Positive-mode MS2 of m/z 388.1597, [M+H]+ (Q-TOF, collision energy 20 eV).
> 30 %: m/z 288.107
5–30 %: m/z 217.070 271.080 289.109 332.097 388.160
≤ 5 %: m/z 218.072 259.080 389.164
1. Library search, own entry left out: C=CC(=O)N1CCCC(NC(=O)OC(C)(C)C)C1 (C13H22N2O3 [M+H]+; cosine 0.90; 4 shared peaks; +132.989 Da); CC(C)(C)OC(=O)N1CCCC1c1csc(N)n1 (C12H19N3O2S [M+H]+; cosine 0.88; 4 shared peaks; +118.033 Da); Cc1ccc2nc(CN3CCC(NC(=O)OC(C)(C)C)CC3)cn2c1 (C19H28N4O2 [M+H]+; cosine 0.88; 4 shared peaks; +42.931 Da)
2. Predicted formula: C16H20F3N5O3
3. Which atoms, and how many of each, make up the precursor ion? C16H21F3N5O3+
4. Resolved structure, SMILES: CC(C)(C)OC(=O)NCCC(=O)NCc1nnc2ccc(C(F)(F)F)cn12
